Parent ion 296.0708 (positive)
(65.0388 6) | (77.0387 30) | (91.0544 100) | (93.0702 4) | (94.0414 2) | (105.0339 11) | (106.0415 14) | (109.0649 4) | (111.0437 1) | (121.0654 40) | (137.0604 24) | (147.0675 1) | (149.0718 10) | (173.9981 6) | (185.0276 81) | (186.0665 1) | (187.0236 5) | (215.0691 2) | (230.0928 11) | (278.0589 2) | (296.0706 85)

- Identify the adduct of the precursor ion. [M+H]+
- Mass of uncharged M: 295.0627
- Proposed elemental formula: C12H13N3O4S
- Annotated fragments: 185.0276 C8H9O3S+, 121.0654 C8H9O+, 91.0544 C7H7+
- What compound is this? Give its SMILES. COc1ccc(S(=O)(=O)Nc2ccc(O)nn2)cc1C
- Instrument: Bruker timsTOF Pro 2
- Which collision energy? stepped 20/40/60 eV
- CCS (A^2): 167.1
